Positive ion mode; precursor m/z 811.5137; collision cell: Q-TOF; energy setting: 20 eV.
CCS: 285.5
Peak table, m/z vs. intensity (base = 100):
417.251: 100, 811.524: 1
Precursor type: [2M+Na]+. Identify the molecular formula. C25H34N2O2. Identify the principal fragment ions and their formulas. 417.251 C25H34N2NaO2+.
